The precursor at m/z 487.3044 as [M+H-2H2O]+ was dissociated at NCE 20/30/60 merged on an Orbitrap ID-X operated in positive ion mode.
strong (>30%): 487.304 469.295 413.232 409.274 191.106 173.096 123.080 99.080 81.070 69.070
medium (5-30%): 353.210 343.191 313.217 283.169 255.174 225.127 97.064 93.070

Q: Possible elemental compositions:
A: C29H45F2N2O2P (-0.8 ppm), C29H46O8 (-1.9 ppm), C20H40F2N10O4 (-3.7 ppm), C22H46ClF3N4O4 (+4.4 ppm); 72 CHNOPSFCl formulas within 5 ppm
Q: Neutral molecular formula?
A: C29H46O8
Q: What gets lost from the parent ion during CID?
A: H2O (water) to 469.295
Q: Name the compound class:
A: Lipids and lipid-like molecules / Steroids and steroid derivatives
Q: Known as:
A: 3-O-Acetyl-20-hydroxyecdysone
Q: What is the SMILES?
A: CC(=O)OC1CC2C(=O)C=C3C(CCC4(C)C(C(C)(O)C(O)CCC(C)(C)O)CCC34O)C2(C)CC1O
Q: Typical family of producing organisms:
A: Asteraceae
